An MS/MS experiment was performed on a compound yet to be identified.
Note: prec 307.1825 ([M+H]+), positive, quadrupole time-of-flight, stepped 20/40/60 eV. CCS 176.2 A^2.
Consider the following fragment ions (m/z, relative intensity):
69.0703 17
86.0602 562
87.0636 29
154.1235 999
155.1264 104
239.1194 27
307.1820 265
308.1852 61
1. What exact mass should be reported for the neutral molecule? 306.1744
2. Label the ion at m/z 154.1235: C9H16NO+
3. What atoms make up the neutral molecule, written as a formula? C17H23FN2O2
4. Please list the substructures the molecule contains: amide; tertiary amine; benzene ring; morpholine; aryl fluoride
5. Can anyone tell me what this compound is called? 4-cyclopentyl-N-(3-fluoro-4-methylphenyl)morpholine-3-carboxamide
6. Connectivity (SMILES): Cc1ccc(NC(=O)C2COCCN2C2CCCC2)cc1F
